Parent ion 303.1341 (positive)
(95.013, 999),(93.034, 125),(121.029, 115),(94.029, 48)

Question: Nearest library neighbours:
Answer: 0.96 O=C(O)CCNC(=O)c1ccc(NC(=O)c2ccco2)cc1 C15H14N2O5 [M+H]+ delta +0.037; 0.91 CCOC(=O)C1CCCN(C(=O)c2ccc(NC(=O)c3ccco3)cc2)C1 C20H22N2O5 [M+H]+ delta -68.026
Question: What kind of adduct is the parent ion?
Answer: [M+H]+
Question: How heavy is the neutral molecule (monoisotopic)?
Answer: 302.1267
Question: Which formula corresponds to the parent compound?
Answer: C16H18N2O4
Question: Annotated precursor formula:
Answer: C16H19N2O4+
Question: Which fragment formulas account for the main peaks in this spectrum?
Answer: 95.013 C5H3O2+; 94.029 C5H4NO+
Question: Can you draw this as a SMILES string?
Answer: CCC(CO)NC(=O)c1ccc(NC(=O)c2ccco2)cc1
Question: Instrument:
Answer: Bruker timsTOF Pro 2
Question: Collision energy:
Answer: 60 eV
Question: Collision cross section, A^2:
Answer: 174.8
